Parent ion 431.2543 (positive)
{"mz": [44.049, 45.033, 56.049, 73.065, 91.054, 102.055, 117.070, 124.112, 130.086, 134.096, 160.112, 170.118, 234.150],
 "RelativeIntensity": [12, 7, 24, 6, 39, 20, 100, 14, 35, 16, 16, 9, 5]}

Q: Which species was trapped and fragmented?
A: [M+H]+
Q: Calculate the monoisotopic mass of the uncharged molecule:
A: 430.2468
Q: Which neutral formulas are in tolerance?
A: C20H30F4N6 (+0.5 ppm), C24H34N2O5 (+0.6 ppm), C18H40Cl2N4O3 (-1.7 ppm), C18H35N6O4P (+3.0 ppm), C25H35FN2OS (+3.7 ppm); 43 CHNOPSFCl formulas within 5 ppm
Q: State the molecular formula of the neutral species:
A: C24H34N2O5
Q: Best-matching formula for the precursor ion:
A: C24H35N2O5+
Q: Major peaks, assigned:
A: 130.086 C6H12NO2+, 117.070 C9H9+, 102.055 C4H8NO2+, 91.054 C7H7+, 56.049 C3H6N+
Q: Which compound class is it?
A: Carboxylic acids and derivatives / Amino acids, peptides, and analogues
Q: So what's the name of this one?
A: trandolapril
Q: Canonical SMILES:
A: CCOC(=O)C(CCc1ccccc1)NC(C)C(=O)N1C(C(=O)O)CC2CCCCC21
Q: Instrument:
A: Orbitrap ID-X
Q: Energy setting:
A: 60% (normalized)
